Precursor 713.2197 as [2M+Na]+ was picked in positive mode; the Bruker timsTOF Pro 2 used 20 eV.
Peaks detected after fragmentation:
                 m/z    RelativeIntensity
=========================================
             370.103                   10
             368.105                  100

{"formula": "C17H19N3O3S"}
